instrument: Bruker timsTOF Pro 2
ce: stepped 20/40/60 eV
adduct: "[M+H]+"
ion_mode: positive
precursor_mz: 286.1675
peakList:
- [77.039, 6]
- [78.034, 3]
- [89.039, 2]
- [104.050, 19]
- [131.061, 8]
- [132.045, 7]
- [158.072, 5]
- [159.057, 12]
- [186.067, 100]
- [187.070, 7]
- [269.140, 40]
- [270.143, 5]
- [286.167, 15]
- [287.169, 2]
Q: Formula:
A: C15H19N5O
Q: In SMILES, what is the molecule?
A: c1(C)cc(C(=O)N2CCCC(N)C2)ccc1-n1cncn1
